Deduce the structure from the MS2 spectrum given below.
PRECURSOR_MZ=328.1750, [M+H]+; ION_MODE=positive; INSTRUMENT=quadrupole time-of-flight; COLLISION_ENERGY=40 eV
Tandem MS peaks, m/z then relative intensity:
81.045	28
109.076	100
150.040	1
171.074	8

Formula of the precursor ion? C15H21F3N5+. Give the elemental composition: C15H20F3N5. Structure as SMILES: CCn1cc(CNCC2CCc3nc(C(F)(F)F)cn3C2)cn1.
